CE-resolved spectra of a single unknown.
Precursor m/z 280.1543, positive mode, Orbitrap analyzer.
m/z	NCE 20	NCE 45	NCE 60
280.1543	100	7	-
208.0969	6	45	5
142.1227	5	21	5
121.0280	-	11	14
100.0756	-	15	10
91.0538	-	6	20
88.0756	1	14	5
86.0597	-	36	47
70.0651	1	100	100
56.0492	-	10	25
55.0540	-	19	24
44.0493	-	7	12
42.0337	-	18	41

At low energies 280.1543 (C15H22NO4+) dominates the spectrum; 70.0651 (C4H8N+) does so at high energies.
adduct	[M+H]+
formula	C15H21NO4
smiles	CCC1COCCN1CCOc1cccc(C(=O)O)c1
